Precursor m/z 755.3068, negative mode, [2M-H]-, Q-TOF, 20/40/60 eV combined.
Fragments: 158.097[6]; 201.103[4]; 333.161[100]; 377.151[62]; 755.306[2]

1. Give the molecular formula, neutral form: C22H22N2O4
2. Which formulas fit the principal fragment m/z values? 377.151 C22H21N2O4-; 333.161 C21H21N2O2-; 201.103 C12H13N2O-; 158.097 C11H12N-
3. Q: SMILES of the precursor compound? c12ccc(C(NC(=O)Cc3c[nH]c4c(CC)cccc34)C(=O)O)cc1CCO2
4. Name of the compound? 2-(2,3-dihydro-1-benzofuran-5-yl)-2-[2-(7-ethyl-1H-indol-3-yl)acetamido]acetic acid
